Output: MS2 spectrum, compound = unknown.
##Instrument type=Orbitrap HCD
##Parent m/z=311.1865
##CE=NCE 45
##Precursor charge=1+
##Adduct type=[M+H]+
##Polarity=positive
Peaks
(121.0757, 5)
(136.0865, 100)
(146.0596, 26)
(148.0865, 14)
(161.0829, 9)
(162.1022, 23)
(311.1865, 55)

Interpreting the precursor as [M+H]+ gives M = 311.1865 - 1.0073, i.e. 310.1792 Da.
We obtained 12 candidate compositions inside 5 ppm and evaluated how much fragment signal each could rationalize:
C18H22N4O -0.4 ppm, 100%
C8H20F2N10O +0.8 ppm, 33%
C18H30S2 +1.1 ppm, 0%
C15H23FN4O2 -4.1 ppm, 100%
C11H19FN10 +4.5 ppm, 80%
Result: C18H22N4O (-0.4 ppm, RDBE 10). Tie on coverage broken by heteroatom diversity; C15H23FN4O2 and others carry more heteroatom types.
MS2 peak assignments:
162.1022 C9H12N3+, loss of C9H11NO
148.0865 C8H10N3+, loss of C10H13NO
146.0596 C9H8NO+, loss of C9H15N3
136.0865 C7H10N3+, loss of C11H13NO
121.0757 C7H9N2+, loss of C11H14N2O
Pieces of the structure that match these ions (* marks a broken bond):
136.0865 *N(*)c1ccnc(C2CC2)n1
121.0757 *c1ccnc(C2CC2)n1
The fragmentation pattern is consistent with COc1ccccc1N1CCN(c2ccnc(C3CC3)n2)CC1, formula C18H22N4O.
